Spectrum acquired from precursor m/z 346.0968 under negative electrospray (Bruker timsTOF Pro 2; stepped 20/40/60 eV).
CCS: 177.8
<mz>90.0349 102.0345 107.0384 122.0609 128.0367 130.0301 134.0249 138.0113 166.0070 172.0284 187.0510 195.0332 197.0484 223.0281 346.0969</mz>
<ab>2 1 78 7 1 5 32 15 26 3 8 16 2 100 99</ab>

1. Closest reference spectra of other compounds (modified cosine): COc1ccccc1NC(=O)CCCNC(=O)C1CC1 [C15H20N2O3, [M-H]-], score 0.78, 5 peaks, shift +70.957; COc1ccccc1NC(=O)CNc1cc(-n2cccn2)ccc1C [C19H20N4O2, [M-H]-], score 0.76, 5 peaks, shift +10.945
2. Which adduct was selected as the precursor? [M-H]-
3. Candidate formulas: C17H18ClN3O3 (+1.2 ppm), C15H14FN5O4 (+3.2 ppm), C14H25Cl2F2NS (-3.5 ppm), C10H23ClN3O6P (+8.0 ppm); 82 CHNOPSFCl formulas within 10 ppm
4. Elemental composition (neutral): C17H18ClN3O3
5. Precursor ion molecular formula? C17H17ClN3O3-
6. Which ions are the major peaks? 223.0281 C10H8ClN2O2-; 195.0332 C9H8ClN2O-; 187.0510 C10H7N2O2-; 166.0070 C8H5ClNO-; 138.0113 C7H5ClN-; 134.0249 C7H4NO2-; 130.0301 C8H4NO-; 122.0609 C7H8NO-
7. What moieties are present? amide, methoxy, aniline nitrogen, benzene ring, aryl chloride
8. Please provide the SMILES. c1(NCC(=O)Nc2ccccc2OC)cc(C(=O)NC)ccc1Cl
9. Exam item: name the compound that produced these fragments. 4-chloro-3-({[(2-methoxyphenyl)carbamoyl]methyl}amino)-N-methylbenzamide
